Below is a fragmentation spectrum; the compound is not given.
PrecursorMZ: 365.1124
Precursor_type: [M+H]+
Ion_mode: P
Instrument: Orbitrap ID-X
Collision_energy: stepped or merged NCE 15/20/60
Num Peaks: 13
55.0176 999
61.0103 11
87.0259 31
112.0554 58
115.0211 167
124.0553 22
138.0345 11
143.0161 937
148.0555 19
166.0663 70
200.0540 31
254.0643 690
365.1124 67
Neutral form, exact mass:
364.1057
Propose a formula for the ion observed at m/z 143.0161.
C6H7O2S+
Product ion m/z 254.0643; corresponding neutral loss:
C6H6FN
Molecular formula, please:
C18H18F2N2O2S
Degree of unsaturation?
10
Which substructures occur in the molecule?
amide, thioether, benzene ring, aryl fluoride
Assigned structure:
O=C(CCSCCC(=O)Nc1cccc(F)c1)Nc1cccc(F)c1
Compound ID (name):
3-{[3-(3-fluoroanilino)-3-oxopropyl]sulfanyl}-N-(3-fluorophenyl)propanamide
